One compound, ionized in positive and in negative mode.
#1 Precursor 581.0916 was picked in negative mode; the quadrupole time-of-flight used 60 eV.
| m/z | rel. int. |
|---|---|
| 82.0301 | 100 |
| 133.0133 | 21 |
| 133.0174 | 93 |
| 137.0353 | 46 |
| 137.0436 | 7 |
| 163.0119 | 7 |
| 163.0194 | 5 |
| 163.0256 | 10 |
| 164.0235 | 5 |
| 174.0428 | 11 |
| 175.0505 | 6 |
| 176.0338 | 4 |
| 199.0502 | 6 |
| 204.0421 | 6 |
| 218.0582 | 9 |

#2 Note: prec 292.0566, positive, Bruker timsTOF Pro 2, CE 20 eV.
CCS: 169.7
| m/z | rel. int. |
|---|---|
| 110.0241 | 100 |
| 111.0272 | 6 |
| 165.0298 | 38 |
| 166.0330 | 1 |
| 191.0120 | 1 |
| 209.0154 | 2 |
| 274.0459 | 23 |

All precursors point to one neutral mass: 291.0494 from 581.0916 as [2M-H]-, 291.0493 from 292.0566 as [M+H]+.
1. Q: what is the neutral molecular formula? C12H9N3O6
2. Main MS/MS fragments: from the [M+H]+ precursor, 274.0459 C12H8N3O5+, 165.0298 C7H5N2O3+, 110.0241 C5H4NO2+
3. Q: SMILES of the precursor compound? Cc1cc(C(=O)Nc2cc(C(=O)O)cc([N+](=O)[O-])c2)no1
